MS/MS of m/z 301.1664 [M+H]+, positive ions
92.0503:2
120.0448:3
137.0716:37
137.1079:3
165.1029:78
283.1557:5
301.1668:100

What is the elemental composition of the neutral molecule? C16H20N4O2. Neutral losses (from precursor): H2O (water) to 283.1557. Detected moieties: amide, pyridine. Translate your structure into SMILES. CCc1n[nH]c(=O)c(CNC(=O)c2cccc(C)n2)c1CC. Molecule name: N-[(5,6-diethyl-3-oxo-2,3-dihydropyridazin-4-yl)methyl]-6-methylpyridine-2-carboxamide. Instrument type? Bruker timsTOF Pro 2. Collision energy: 20 eV. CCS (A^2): 173.1.
